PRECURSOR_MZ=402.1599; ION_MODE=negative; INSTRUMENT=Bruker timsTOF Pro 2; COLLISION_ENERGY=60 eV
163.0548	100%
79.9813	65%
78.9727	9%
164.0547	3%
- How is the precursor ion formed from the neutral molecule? [M-H]-
- Anyone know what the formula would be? C19H25N5O3S
- Main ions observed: 163.0548 C5H11N2O2S-, 79.9813 H2NO2S-, 78.9727 HNO2S-
- Proposed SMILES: Cc1c(C2CC2)nn(-c2ccccc2)c1NC(=O)N1CCC(S(N)(=O)=O)CC1
- Common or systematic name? N-(3-cyclopropyl-4-methyl-1-phenyl-1H-pyrazol-5-yl)-4-sulfamoylpiperidine-1-carboxamide
